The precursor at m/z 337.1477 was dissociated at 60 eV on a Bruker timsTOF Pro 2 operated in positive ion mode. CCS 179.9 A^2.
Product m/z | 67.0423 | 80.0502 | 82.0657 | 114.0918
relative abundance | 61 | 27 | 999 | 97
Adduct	[M+H]+
Formula	C16H18F2N4O2
Fragments	114.0918 C6H12NO+; 82.0657 C5H8N+; 67.0423 C4H5N+
Smiles	c1ccc(-c2cc(NC(=O)C3CC(OC)CN3C)[nH]n2)c(F)c1F
